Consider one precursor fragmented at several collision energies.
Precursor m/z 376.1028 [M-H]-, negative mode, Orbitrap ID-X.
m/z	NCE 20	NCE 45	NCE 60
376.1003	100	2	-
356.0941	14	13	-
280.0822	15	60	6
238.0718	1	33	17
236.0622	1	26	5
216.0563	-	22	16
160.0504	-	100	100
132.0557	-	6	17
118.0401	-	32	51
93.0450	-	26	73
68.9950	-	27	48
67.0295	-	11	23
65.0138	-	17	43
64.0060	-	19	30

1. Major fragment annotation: 238.0718 C12H8N5O-; 132.0557 C7H6N3-; 93.0450 C5H5N2-; 68.9950 CF3-; 67.0295 C3H3N2-; 65.0138 C3HN2-; 64.0060 C3N2-
2. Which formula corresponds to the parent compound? C17H14F3N5O2
3. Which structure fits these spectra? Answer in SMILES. O=C(Nc1cccnc1)c1cnn2c1NC(c1ccco1)CC2C(F)(F)F
